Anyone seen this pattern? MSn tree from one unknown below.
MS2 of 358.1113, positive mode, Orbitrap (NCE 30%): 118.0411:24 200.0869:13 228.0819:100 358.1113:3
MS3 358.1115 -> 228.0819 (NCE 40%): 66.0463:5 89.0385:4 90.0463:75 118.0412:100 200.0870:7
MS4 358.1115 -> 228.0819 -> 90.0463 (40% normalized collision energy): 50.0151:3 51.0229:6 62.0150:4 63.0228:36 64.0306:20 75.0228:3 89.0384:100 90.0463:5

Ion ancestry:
C19H18ClFN3O+ -(C5H7ClN2)-> C14H11FNO+ -(C7H5FNO)-> C7H6+
- What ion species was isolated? [M+H]+
- Which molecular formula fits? C19H17ClFN3O
- Structure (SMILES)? Cc1nn(Cc2ccc(C(=O)Nc3ccccc3F)cc2)c(C)c1Cl
